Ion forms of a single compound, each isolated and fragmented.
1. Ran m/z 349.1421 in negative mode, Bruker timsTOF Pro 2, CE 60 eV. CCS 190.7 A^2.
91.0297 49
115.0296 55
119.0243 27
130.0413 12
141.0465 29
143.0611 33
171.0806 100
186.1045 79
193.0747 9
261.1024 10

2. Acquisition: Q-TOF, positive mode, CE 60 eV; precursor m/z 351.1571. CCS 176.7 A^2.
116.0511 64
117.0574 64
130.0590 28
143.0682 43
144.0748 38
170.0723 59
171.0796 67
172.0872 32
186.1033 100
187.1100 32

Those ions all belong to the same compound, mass 350.1494 from 349.1421 as [M-H]-, 350.1498 from 351.1571 as [M+H]+.
Q: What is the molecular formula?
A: C18H18N6O2
Q: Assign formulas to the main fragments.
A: from the [M-H]- precursor, 186.1045 C11H12N3-; 143.0611 C9H7N2-; 141.0465 C9H5N2-; 119.0243 C6H3N2O-; 91.0297 C5H3N2-
Q: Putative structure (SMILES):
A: Cc1nn(C)c2nc(C3CC3)cc(C(=O)Nc3cccc(C(N)=O)n3)c12
